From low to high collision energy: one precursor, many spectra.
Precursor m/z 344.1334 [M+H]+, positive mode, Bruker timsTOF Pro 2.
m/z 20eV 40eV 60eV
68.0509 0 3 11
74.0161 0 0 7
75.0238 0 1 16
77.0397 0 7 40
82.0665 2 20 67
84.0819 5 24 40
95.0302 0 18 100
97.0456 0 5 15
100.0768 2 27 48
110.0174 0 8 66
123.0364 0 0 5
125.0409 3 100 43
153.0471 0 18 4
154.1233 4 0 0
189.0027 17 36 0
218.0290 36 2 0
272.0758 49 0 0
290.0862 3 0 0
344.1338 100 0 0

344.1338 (C16H23FNO4S+) rules the low-energy spectrum, and 95.0302 (C6H4F+) rules the high-energy one.
1. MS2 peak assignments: 272.0758 C12H15FNO3S+, 218.0290 C8H9FNO3S+, 189.0027 C7H6FO3S+, 100.0768 C5H10NO+, 97.0456 C6H6F+, 95.0302 C6H4F+, 84.0819 C5H10N+, 82.0665 C5H8N+
2. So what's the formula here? C16H22FNO4S
3. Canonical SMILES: COc1cc(S(=O)(=O)N2CCC(OCC3CC3)CC2)ccc1F
